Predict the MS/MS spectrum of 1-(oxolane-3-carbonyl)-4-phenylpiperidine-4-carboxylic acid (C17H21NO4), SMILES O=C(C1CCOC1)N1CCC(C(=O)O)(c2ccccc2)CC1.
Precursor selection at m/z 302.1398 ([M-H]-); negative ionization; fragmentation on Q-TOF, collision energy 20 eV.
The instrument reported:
128.071/19 228.139/20 256.133/5 258.150/100
Ion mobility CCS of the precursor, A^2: 201.0
